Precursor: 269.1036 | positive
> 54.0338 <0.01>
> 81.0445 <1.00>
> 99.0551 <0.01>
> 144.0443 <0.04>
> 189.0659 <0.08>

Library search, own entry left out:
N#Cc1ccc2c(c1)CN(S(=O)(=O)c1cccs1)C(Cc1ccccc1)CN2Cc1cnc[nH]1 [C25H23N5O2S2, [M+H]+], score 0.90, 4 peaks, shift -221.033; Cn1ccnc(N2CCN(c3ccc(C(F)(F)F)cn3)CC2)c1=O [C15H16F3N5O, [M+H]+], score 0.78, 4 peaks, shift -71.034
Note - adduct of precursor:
[M+H]+
How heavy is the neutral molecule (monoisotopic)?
268.0960
Candidate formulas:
C6H14ClFN8O (0.0 ppm), C14H12N4O2 (+1.1 ppm), C9H15F3N4S (-2.3 ppm), C11H13FN4O3 (-3.2 ppm), C9H13ClN8 (+4.3 ppm); 10 CHNOPSFCl formulas within 5 ppm
Which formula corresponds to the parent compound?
C14H12N4O2
Precursor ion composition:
C14H13N4O2+
Candidate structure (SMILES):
O=C(NCc1cnc[nH]1)c1cc(-c2ccccc2)no1
Instrument:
Orbitrap ID-X
Energy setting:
NCE 30
